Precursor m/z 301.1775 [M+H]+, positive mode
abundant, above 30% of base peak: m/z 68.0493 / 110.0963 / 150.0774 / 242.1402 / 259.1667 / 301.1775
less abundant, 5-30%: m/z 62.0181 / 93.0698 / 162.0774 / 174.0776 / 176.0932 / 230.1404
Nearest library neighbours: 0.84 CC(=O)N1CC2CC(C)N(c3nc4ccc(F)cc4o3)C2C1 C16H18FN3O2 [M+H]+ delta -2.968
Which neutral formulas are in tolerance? C15H20N6O (+1.2 ppm), C13H25N4O2P (-4.3 ppm), C14H25ClN4O (-4.9 ppm); 10 CHNOPSFCl formulas within 5 ppm
Empirical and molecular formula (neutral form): C15H20N6O
IHD? 9
Moieties: amide; pyrrolidine; imidazole; pyrimidine
Translate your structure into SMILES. CC(=O)N1CC2CC(C)N(c3ncnc4ncn(C)c34)C2C1
Instrument: Orbitrap ID-X
Which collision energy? 45% (normalized)
